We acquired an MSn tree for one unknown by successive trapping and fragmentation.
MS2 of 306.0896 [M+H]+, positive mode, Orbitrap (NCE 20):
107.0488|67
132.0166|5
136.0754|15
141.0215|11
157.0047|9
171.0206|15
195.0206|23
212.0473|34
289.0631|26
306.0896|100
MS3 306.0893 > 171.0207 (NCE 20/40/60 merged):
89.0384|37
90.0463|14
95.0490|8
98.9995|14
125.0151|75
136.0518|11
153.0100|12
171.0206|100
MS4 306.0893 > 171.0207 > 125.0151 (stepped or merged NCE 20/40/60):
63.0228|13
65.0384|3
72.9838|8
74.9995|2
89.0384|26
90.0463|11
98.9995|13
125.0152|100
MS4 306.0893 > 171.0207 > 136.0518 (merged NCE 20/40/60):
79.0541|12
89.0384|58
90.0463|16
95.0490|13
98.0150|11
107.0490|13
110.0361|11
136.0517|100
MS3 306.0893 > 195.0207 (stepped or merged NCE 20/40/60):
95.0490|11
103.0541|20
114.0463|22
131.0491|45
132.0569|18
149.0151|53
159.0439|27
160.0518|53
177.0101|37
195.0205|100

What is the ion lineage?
C16H17ClNO3+ -(C8H9NO)-> C8H8ClO2+ -(CH2O2)-> C7H6Cl+
C16H17ClNO3+ -(C8H9NO)-> C8H8ClO2+ -(Cl)-> C8H8O2+
C16H17ClNO3+ -(C6H9NO)-> C10H8ClO2+
What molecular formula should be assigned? C16H16ClNO3
Likely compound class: Organoheterocyclic compounds > Benzazepines
Write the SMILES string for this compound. Oc1ccc(C2CNCCc3c2cc(O)c(O)c3Cl)cc1
Name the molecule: fenoldopam
